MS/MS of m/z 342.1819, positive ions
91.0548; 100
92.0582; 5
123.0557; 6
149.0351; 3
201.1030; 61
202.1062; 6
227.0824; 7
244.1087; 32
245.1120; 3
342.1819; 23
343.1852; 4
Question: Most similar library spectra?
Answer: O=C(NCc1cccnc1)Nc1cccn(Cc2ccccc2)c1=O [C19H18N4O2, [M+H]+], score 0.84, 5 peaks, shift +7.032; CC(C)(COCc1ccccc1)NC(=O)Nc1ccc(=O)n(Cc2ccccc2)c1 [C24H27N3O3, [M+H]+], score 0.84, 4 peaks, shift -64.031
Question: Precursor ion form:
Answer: [M+H]+
Question: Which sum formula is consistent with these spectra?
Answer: C19H23N3O3
Question: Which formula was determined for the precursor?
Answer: C19H24N3O3+
Question: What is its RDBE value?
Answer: 10
Question: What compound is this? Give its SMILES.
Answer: CC1(NC(=O)Nc2ccnc(OCc3ccccc3)c2)CCOCC1
Question: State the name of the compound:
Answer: 1-[2-(benzyloxy)pyridin-4-yl]-3-(4-methyloxan-4-yl)urea
Question: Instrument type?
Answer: Bruker timsTOF Pro 2
Question: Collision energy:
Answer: 20/40/60 eV combined
Question: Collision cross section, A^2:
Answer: 189.5
